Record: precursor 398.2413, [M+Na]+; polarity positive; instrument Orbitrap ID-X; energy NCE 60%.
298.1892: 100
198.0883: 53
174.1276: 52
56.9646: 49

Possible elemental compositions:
C19H35F2N3S (+0.3 ppm), C21H33N3O3 (-0.3 ppm), C18H34FN3O4 (-3.3 ppm); 11 CHNOPSFCl formulas within 5 ppm
Write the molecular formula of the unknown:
C21H33N3O3
Interpreted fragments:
298.1892 C16H25N3NaO+, 198.0883 C11H13NNaO+, 174.1276 C12H16N+
From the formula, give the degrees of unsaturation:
7
Inferred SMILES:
c1ccccc1CC1(C(=O)N(C)N(C)C)CCCN(C(=O)OC(C)(C)C)C1
